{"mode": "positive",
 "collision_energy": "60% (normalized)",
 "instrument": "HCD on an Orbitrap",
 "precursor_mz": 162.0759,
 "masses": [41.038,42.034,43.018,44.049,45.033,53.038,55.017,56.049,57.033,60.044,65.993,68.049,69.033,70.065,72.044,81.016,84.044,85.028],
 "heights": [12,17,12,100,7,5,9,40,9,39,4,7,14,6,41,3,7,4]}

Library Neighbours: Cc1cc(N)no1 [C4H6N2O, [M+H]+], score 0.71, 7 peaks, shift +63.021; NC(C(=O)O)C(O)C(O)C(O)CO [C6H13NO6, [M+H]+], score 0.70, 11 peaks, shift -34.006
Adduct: [M+H-H2O]+
Candidate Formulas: C6H13NO5 (-1.0 ppm)
Formula: C6H13NO5
Smiles: NC(C(O)C=O)C(O)C(O)CO
Name: Kanosamine
